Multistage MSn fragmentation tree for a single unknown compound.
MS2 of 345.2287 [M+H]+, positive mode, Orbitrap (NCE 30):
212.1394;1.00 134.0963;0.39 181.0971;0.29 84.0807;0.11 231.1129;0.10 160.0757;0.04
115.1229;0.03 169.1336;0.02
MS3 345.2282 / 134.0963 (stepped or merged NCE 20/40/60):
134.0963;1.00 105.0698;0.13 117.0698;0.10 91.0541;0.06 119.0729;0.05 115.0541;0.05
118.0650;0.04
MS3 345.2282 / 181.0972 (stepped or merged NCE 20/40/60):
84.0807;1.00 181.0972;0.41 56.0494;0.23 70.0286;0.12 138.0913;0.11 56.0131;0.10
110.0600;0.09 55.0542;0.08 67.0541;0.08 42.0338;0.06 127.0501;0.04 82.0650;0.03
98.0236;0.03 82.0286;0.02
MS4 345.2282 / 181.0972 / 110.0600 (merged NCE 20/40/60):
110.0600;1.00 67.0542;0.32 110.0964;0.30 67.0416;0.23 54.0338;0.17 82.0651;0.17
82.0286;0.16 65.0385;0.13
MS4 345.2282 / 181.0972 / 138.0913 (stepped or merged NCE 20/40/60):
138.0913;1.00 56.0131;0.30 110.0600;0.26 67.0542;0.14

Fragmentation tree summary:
C19H29N4O2+, minus C10H17N3O2 gives C9H12N+
C19H29N4O2+, minus C10H16N2 gives C9H13N2O2+, minus C3H5NO gives C6H8NO+
C19H29N4O2+, minus C10H16N2 gives C9H13N2O2+, minus CHNO gives C8H12NO+
formula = C19H28N4O2
smiles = C1c2ccccc2CCN1C(=O)NCCC(=O)N1CCCC(NC)C1
